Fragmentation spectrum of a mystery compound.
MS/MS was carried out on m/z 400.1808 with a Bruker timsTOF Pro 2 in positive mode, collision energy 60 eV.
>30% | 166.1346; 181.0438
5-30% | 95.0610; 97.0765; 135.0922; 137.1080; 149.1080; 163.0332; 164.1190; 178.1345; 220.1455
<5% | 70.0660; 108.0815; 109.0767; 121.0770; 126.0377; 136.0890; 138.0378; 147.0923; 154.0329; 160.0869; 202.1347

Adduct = [M+H]+
Formula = C20H25N5O2S
Smiles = Cc1cc(C2CCCN(C(=O)CCn3cnc4sc(C)c(C)c4c3=O)C2)n[nH]1
Name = 5,6-dimethyl-3-{3-[3-(3-methyl-1H-pyrazol-5-yl)piperidin-1-yl]-3-oxopropyl}-3H,4H-thieno[2,3-d]pyrimidin-4-one
